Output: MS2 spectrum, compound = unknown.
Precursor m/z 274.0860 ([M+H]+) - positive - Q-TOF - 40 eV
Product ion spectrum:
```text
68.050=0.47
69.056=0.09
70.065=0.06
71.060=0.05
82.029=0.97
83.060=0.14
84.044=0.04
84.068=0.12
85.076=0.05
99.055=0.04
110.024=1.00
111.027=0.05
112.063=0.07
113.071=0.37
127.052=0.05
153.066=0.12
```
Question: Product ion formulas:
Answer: 113.071 C5H9N2O+; 110.024 C5H4NO2+; 83.060 C4H7N2+; 82.029 C4H4NO+; 68.050 C4H6N+
Question: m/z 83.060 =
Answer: C4H7N2+
Question: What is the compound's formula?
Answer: C10H15N3O4S
Question: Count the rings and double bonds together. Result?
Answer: 5
Question: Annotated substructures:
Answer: amide, sulfonamide, piperazine
Question: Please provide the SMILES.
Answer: Cc1cc(C(=O)N2CCN(S(C)(=O)=O)CC2)on1
